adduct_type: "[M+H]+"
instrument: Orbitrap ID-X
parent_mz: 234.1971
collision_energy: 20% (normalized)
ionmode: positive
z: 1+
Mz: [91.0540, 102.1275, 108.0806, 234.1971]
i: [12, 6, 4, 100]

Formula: C14H23N3
Smiles: CCCCCCNC(N)=NCc1ccccc1
Name: 1-Benzyl-3-hexylguanidine
